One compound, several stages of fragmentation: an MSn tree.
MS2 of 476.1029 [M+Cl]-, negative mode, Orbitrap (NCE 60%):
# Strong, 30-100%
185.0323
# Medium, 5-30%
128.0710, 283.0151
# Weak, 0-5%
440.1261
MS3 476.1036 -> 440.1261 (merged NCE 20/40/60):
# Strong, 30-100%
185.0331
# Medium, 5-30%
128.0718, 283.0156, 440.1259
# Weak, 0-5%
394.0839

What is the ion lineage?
C20H22ClF3N3O3S- -(ClH)-> C20H21F3N3O3S-
1. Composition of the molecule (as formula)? C20H22F3N3O3S
2. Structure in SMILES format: CCOC(=O)C1CCN(C(=O)Cc2csc(Nc3cccc(C(F)(F)F)c3)n2)CC1
